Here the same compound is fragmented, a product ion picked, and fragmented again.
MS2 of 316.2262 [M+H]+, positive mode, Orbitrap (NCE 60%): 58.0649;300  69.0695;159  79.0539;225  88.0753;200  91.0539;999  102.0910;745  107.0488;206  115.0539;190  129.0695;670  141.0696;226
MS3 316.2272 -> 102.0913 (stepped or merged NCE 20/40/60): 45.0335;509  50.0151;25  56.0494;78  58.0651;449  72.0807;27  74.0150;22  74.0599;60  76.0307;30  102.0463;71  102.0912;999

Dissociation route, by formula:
C20H30NO2+ -(C15H18O)-> C5H12NO+
Molecular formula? C20H29NO2
Name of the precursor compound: 1-cyclopentyl-5-[ethyl(2-hydroxyethyl)amino]-1-phenylpent-3-yn-1-ol
Molecular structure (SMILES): C(CO)N(CC)CC#CCC(O)(c1ccccc1)C1CCCC1
